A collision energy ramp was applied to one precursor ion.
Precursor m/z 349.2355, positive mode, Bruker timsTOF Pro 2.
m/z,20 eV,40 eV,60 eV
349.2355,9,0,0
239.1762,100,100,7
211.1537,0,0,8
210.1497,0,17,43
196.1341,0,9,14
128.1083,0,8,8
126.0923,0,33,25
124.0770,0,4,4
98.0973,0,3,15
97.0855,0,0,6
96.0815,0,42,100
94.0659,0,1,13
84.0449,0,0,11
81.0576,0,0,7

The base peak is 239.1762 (C13H23N2O2+) when the collision energy is low and 96.0815 (C6H10N+) when it is high.
{"adduct": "[M+H]+", "fragments": "239.1762 C13H23N2O2+, 210.1497 C12H20NO2+, 196.1341 C11H18NO2+, 126.0923 C7H12NO+, 98.0973 C6H12N+, 96.0815 C6H10N+, 94.0659 C6H8N+, 84.0449 C4H6NO+", "formula": "C17H28N6O2", "smiles": "CC1CN(C(=O)C2CCN(Cc3nnnn3C3CC3)CC2)CC(C)O1", "name": "4-{1-[(1-cyclopropyl-1H-1,2,3,4-tetrazol-5-yl)methyl]piperidine-4-carbonyl}-2,6-dimethylmorpholine"}
